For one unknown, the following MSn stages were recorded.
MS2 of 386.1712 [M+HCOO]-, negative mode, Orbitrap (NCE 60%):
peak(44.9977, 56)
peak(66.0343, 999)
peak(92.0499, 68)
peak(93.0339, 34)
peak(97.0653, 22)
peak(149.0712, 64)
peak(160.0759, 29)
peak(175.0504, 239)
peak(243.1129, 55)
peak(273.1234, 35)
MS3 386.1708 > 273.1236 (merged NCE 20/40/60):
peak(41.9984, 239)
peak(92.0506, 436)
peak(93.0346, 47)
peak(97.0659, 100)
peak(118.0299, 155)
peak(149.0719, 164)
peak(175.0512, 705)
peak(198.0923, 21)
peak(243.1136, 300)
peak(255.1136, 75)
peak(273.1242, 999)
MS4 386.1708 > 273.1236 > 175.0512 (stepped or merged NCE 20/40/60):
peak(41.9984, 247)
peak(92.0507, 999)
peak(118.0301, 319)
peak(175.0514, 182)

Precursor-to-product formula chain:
C20H24N3O5- -(C5H7NO2)-> C15H17N2O3- -(C6H10O)-> C9H7N2O2-
{"formula": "C19H23N3O3", "smiles": "C1CC(CC(=O)Nc2cccc(C(=O)NC)c2)(n2cccc2)CCO1", "name": "N-methyl-3-({[4-(1H-pyrrol-1-yl)tetrahydro-2H-pyran-4-yl]acetyl}amino)benzamide"}
